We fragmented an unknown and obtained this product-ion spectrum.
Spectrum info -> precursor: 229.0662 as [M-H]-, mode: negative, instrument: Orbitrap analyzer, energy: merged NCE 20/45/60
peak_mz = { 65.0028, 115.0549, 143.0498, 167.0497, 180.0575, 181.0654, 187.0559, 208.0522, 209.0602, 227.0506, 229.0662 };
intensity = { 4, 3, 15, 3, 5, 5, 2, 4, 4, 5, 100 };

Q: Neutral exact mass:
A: 230.0743
Q: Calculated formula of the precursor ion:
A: C14H10FO2-
Q: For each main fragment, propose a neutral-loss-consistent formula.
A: 209.0602 C14H9O2-, 181.0654 C13H9O-
Q: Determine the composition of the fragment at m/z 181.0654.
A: C13H9O-
Q: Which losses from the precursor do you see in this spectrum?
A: FH (hydrogen fluoride) to 209.0602
Q: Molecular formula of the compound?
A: C14H11FO2
Q: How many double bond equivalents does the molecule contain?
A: 9
Q: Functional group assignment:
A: phenol; benzene ring; aryl fluoride
Q: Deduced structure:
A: Fc1cc(O)cc(C=Cc2ccc(O)cc2)c1
